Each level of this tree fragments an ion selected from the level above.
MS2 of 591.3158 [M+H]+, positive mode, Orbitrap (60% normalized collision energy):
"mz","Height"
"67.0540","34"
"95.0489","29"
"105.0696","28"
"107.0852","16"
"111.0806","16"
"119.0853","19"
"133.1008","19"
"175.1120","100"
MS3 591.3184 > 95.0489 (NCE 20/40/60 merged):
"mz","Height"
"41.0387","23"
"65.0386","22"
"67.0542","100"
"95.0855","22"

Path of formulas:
C32H47O10+ -(C26H40O9)-> C6H7O+
{"formula": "C32H46O10", "class": "Lipids and lipid-like molecules > Prenol lipids > Triterpenoids", "smiles": "CC(=O)OC(C)(C)C=CC(=O)C(C)(O)C1C(O)CC2(C)C3CC=C(C(C)(C)C(=O)O)C(CC(=O)O)C3(C)C(=O)CC12C"}
